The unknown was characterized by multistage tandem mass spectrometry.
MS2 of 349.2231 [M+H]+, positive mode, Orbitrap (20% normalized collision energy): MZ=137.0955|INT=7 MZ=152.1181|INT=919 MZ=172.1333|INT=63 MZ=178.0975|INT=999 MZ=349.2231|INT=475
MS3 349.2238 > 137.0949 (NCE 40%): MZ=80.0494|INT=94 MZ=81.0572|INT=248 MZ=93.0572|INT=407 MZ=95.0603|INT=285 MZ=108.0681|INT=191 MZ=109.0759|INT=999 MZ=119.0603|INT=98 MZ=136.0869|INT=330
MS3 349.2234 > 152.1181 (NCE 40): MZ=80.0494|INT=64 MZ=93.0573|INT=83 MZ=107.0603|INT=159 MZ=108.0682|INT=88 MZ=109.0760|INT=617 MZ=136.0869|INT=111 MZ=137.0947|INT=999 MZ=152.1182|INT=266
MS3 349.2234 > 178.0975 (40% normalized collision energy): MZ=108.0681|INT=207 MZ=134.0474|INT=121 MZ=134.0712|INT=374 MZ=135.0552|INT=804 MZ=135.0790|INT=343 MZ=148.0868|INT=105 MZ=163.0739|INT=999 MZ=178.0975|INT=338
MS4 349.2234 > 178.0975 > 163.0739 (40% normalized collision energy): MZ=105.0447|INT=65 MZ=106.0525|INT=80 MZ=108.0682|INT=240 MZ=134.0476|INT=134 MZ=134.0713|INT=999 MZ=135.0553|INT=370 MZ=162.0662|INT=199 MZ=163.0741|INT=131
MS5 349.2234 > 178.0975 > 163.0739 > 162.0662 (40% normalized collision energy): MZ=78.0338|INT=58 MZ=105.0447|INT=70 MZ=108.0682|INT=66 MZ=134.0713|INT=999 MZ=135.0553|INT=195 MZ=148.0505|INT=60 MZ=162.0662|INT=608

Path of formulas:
C18H29N4O3+ -(C11H18NO3)-> C7H11N3+
C18H29N4O3+ -(C10H15NO3)-> C8H14N3+
C18H29N4O3+ -(C9H17NO2)-> C9H12N3O+ -(CH3)-> C8H9N3O+ -(H)-> C8H8N3O+
- Best-fit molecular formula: C18H28N4O3
- Which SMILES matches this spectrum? C(C)(NC(=O)Nc1ccc(C)nc1N(C)C)C1CC(C(=O)O)C1(C)C
